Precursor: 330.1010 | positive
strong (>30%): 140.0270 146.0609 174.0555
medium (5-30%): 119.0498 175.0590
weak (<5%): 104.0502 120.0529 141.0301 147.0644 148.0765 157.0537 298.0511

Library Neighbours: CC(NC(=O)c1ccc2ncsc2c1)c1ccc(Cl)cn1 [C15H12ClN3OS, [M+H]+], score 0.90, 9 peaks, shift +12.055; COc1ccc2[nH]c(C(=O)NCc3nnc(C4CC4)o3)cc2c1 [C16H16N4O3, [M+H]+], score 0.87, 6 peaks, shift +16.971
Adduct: [M+H]+
Formula: C17H16ClN3O2
Precursor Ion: C17H17ClN3O2+
Smiles: COc1ccc2[nH]c(C(=O)NC(C)c3ccc(Cl)cn3)cc2c1
Instrument: Bruker timsTOF Pro 2
Collision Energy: 40 eV
Ccs: 180.8
